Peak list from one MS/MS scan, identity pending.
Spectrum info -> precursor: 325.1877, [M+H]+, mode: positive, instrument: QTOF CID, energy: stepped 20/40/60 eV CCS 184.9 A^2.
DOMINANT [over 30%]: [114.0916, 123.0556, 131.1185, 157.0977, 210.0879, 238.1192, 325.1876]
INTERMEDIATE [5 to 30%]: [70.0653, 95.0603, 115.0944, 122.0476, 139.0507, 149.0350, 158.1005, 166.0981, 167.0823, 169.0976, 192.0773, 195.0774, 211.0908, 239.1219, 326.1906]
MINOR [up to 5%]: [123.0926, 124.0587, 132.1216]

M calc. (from [M+H]+): 325.1877 - 1.0073 = 324.1804 Da
Exam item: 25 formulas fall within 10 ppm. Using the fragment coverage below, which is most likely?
C15H24N4O4 +2.1 ppm, 89%
C10H25ClN8O2 +4.7 ppm, 57%
C9H25N8O3P +5.2 ppm, 54%
C13H23F3N4O2 +9.6 ppm, 59%
Most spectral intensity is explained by C15H24N4O4; it sits at +2.1 ppm with RDBE 6.
Proposed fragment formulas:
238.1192 C11H16N3O3+, loss of morpholine (C4H9NO)
210.0879 C9H12N3O3+, loss of C6H13NO
157.0977 C7H13N2O2+, loss of C8H12N2O2
149.0350 C7H5N2O2+, loss of C8H20N2O2
131.1185 C6H15N2O+, loss of C9H10N2O3
123.0556 C6H7N2O+, loss of C9H18N2O3
114.0916 C6H12NO+, loss of C9H13N3O3
The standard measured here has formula C15H24N4O4 and structure CCOC(=O)c1cc(NC(=O)NCCN2CCOCC2)cn1C.
